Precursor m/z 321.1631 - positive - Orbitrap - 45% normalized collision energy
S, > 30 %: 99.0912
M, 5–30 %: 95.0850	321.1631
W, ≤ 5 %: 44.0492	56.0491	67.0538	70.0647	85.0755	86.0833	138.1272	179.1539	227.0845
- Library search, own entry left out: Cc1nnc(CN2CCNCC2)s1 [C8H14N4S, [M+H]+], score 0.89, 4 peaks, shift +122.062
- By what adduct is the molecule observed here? [M+H]+
- How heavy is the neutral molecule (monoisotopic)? 320.1558
- Formulas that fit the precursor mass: C17H24N2O2S (-0.1 ppm), C16H26ClFO3 (+1.2 ppm), C12H25ClN6S (+2.6 ppm), C19H25ClO2 (+4.7 ppm), C10H21FN8OS (+4.7 ppm); 15 CHNOPSFCl formulas within 5 ppm
- MolecularFormula: C17H24N2O2S
- Interpreted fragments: 99.0912 C5H11N2+; 95.0850 C7H11+; 86.0833 C4H10N2+; 85.0755 C4H9N2+; 67.0538 C5H7+
- Proposed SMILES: O=S(=O)(c1ccccc1)N1CCN(CC2CC=CCC2)CC1
